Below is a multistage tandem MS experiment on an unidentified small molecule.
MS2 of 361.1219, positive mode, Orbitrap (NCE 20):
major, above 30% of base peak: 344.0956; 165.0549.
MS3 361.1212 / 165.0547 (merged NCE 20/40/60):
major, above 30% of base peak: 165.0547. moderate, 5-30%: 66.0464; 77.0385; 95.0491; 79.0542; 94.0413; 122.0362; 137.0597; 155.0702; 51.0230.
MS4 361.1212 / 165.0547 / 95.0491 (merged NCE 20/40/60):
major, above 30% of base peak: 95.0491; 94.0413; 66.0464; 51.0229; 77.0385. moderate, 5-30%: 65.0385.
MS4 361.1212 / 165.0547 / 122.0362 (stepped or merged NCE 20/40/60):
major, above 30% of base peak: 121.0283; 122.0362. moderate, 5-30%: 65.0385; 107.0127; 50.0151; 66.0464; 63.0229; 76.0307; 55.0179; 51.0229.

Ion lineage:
C18H21N2O4S+, minus C9H12N2OS gives C9H9O3+, minus C3H2O2 gives C6H7O+
C18H21N2O4S+, minus C9H12N2OS gives C9H9O3+, minus C2H3O gives C7H6O2+
Adduct: [M+H]+
Formula: C18H20N2O4S
Class: Methoxybenzenes
Smiles: COc1ccc(C(=O)Nc2sc3c(c2C(N)=O)CCCC3)cc1OC
